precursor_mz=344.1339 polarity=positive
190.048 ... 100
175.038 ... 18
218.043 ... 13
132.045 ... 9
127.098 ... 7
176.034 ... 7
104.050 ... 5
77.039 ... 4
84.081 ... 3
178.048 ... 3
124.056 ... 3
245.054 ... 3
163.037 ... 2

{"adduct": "[M+H]+", "neutral_mass": "343.1256", "candidate_formulas": "C16H25NO3S2 (-2.8 ppm), C14H16F3N5O2 (+3.0 ppm), C14H24F3NOS2 (+4.3 ppm), C9H14F5N9 (-7.6 ppm); 57 CHNOPSFCl formulas within 10 ppm", "formula": "C14H16F3N5O2", "fragments": "218.043 C9H7F3NO2+; 190.048 C8H7F3NO+; 127.098 C5H11N4+", "smiles": "CC(C)(C)c1nnnn1CC(=O)Nc1ccc(OC(F)(F)F)cc1", "instrument": "Bruker timsTOF Pro 2", "collision_energy": "40 eV", "ccs": "184.3"}
